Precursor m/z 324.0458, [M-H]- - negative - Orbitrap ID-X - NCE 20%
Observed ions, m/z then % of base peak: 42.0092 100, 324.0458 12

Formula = C12H16BrN5O
Smiles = CCCn1nnnc1NCc1cc(Br)ccc1OC
